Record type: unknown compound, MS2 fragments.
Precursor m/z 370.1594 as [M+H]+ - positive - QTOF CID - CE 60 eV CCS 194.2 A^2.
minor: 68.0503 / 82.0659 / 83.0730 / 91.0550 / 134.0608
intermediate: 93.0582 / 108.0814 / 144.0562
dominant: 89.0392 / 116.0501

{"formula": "C20H23N3O2S", "name": "2-methyl-4-({4-[(3-methylphenyl)amino]piperidin-1-yl}sulfonyl)benzonitrile", "smiles": "Cc1cccc(NC2CCN(S(=O)(=O)c3ccc(C#N)c(C)c3)CC2)c1"}
